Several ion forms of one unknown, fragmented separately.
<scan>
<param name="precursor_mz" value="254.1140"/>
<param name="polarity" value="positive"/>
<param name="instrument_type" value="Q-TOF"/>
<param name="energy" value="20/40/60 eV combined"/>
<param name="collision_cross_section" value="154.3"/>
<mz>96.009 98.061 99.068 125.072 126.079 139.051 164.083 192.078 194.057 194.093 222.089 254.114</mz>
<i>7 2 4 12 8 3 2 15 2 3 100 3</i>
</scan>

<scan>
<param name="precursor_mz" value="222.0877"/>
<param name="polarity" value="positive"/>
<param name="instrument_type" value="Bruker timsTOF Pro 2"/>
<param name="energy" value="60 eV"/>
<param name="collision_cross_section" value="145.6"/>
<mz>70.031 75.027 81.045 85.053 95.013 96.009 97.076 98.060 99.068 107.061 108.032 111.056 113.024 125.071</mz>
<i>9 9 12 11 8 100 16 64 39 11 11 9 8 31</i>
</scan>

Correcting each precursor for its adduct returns 253.1067 from 254.1140 as [M+H]+; 253.1066 from 222.0877 as [M+H-CH3OH]+.
Question: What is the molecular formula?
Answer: C11H15N3O4
Question: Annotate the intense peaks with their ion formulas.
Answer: from the [M+H]+ precursor, 222.089 C10H12N3O3+, 192.078 C9H10N3O2+, 126.079 C6H10N2O+, 125.072 C6H9N2O+, 96.009 C4H2NO2+
Question: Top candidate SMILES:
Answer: COCCN1CCN(C(=O)c2ccon2)CC1=O
Question: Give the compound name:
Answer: 1-(2-methoxyethyl)-4-(1,2-oxazole-3-carbonyl)piperazin-2-one
